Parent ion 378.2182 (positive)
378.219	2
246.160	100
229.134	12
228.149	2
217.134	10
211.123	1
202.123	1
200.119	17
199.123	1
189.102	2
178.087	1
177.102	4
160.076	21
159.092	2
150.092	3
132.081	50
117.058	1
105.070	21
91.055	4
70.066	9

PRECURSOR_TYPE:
[M+H]+
What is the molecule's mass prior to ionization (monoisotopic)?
377.2103
Chemical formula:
C23H27N3O2
Assign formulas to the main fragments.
246.160 C14H20N3O+, 200.119 C12H14N3+, 160.076 C10H10NO+, 132.081 C9H10N+, 105.070 C8H9+
Which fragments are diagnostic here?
91.055 = benzyl/tropylium; 70.066 = pyrrolinium (proline/pyrrolidine immonium)
How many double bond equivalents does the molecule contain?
12
Proposed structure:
O=C(NC1CCN(C(=O)CCc2ccccc2)C1)c1ccc2c(n1)CCCC2
Library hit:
N-[1-(3-phenylpropanoyl)pyrrolidin-3-yl]-5,6,7,8-tetrahydroquinoline-2-carboxamide
Instrument:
Bruker timsTOF Pro 2
Energy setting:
40 eV
CCS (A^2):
185.9
